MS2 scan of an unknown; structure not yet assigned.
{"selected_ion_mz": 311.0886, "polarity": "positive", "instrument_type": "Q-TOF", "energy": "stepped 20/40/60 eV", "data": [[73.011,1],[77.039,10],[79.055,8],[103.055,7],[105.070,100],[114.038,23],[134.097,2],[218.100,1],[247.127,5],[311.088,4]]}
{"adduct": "[M+H]+", "formula": "C14H18N2O2S2", "smiles": "Cc1cnc(CCNS(=O)(=O)Cc2ccccc2C)s1", "name": "N-[2-(5-methyl-1,3-thiazol-2-yl)ethyl]-1-(2-methylphenyl)methanesulfonamide"}
